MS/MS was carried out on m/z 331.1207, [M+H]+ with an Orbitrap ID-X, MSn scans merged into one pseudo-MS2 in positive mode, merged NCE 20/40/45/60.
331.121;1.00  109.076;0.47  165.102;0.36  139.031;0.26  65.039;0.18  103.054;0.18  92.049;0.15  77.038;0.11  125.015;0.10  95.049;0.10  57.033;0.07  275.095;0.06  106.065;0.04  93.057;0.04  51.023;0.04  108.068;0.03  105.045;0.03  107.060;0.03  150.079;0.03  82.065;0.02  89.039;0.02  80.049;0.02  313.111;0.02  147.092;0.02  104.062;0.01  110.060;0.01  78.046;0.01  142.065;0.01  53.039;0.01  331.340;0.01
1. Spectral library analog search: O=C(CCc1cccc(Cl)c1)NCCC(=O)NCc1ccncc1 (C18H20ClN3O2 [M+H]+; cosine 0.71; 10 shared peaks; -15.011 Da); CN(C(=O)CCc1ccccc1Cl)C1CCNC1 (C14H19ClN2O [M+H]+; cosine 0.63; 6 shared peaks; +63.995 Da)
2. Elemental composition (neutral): C18H19ClN2O2
3. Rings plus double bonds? 10
4. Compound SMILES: CCC(=O)Nc1ccc(NC(=O)CCc2ccccc2Cl)cc1
